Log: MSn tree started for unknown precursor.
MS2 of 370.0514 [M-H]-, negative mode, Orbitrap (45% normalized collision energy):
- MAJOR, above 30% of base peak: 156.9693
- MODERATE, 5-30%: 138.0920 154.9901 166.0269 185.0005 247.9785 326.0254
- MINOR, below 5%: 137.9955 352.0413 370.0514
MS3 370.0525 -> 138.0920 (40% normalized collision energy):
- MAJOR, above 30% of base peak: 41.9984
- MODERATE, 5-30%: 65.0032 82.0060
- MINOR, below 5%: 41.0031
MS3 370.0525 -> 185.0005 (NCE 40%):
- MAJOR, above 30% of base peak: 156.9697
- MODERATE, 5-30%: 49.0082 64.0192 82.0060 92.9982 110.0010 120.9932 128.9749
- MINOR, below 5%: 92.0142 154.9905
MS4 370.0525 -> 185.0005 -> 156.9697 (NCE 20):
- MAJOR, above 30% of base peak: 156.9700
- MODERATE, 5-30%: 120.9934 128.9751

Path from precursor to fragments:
C16H17ClNO5S- -(C8H5ClO4S)-> C8H12NO-
Formula: C16H18ClNO5S
Smiles: O=C(CC1CCC2CC12)NS(=O)(=O)c1cc2c(cc1Cl)OCCO2
